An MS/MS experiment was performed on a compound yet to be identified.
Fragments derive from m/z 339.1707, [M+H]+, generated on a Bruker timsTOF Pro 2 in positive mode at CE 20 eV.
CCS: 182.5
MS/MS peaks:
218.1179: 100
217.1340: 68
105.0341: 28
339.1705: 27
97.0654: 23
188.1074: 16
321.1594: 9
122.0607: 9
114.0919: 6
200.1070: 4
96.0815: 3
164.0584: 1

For [M+H]+ the neutral molecule weighs 339.1707 - 1.0073 = 338.1634.
Within 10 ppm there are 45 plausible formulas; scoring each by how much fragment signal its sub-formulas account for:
C13H22N8OS -0.9 ppm, 100%
C20H22N2O3 +1.1 ppm, 100%
C17H23FN2O4 -2.3 ppm, 100%
Candidate C20H22N2O3 preferred (+1.1 ppm, RDBE 11); candidates such as C13H22N8OS achieve the same coverage only with more heteroatom kinds.
Interpreting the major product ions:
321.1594 C20H21N2O2+, loss of water (H2O)
218.1179 C13H16NO2+, loss of C7H7NO
217.1340 C13H17N2O+, loss of C7H6O2
188.1074 C12H14NO+, loss of C8H9NO2
122.0607 C7H8NO+, loss of C13H15NO2
105.0341 C7H5O+, loss of C13H18N2O2; benzoyl
97.0654 C6H9O+, loss of C14H14N2O2
Identity: N-{4-[(phenylformamido)methyl]oxan-4-yl}benzamide, C20H22N2O3, structure O=C(NCC1(NC(=O)c2ccccc2)CCOCC1)c1ccccc1.
